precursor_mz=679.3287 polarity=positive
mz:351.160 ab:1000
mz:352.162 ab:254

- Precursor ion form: [2M+Na]+
- From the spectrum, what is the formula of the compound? C18H21FN4O
- MS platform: Bruker timsTOF Pro 2
- Collision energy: 20 eV
- Collision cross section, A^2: 247.8
